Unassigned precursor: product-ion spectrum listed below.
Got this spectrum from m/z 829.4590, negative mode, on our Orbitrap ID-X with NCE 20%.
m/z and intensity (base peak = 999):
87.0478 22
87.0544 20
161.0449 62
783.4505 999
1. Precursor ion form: [M+HCOO]-
2. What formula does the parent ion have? C42H69O16-
3. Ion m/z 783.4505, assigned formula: C41H67O14-
4. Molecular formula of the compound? C41H68O14
5. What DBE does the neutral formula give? 8
6. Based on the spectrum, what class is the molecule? Lipids and lipid-like molecules > Steroids and steroid derivatives > Steroidal glycosides
7. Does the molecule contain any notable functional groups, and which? alcohol; glycoside; steroid-type tetracycle
8. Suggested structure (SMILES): CC(C)(O)C1CCC(C)(C2C(O)CC3(C)C4CC(O)C5C(C)(C)C(OC6OCC(O)C(O)C6OC6OC(CO)C(O)C(O)C6O)CCC56CC46CCC23C)O1
9. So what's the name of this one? Astragaloside III
10. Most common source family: Fabaceae
